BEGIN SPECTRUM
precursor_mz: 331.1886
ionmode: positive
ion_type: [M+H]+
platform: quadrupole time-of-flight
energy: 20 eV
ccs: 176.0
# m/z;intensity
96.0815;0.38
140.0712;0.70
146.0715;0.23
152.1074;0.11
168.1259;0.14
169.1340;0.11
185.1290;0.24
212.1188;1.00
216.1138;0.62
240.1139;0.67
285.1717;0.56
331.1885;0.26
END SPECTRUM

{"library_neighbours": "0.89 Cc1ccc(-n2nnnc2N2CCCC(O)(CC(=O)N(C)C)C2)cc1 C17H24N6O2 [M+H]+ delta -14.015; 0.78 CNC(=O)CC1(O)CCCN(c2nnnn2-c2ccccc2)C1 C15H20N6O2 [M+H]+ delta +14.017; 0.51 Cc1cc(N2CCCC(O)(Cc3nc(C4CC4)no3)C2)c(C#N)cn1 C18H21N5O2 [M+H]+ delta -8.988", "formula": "C16H22N6O2", "precursor_ion": "C16H23N6O2+", "smiles": "CN(C)C(=O)CC1(O)CCCN(c2nnnn2-c2ccccc2)C1", "name": "2-[3-hydroxy-1-(1-phenyl-1H-1,2,3,4-tetrazol-5-yl)piperidin-3-yl]-N,N-dimethylacetamide"}
